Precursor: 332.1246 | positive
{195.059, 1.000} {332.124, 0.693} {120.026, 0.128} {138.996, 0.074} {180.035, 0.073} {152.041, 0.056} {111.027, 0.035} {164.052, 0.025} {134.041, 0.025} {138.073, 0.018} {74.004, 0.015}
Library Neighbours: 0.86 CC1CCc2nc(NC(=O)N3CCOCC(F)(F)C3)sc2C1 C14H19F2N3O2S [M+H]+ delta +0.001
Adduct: [M+H]+
Neutral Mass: 331.1166
Formula: C14H19F2N3O2S
Groups: urea; thiazole
Name: N-{4,4-dimethyl-4H,5H,6H-cyclopenta[d][1,3]thiazol-2-yl}-6,6-difluoro-1,4-oxazepane-4-carboxamide
Smiles: CC1(C)CCc2sc(NC(=O)N3CCOCC(F)(F)C3)nc21
Instrument: Bruker timsTOF Pro 2
Collision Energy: 20/40/60 eV combined
Ccs: 175.8
